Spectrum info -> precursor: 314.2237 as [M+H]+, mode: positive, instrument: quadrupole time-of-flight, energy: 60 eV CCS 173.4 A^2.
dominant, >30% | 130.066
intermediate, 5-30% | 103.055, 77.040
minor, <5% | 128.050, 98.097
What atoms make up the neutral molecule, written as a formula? C19H27N3O. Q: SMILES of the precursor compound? c1cc(CNC2CCN(CC3CCOC3)CC2)c2cc[nH]c2c1.
